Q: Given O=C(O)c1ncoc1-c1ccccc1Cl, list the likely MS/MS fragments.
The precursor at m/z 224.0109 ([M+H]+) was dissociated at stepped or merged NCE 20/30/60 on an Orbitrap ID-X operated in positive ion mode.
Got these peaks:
114.0337 3 C8H4N+
122.9995 38
129.0101 5
138.9945 49
139.0060 13
150.0105 51 C8H5ClN+
164.9978 3
168.0214 6
178.0056 4 C9H5ClNO+
196.0160 35 C9H7ClNO2+
206.0004 21 C10H5ClNO2+
224.0109 100 C10H7ClNO3+
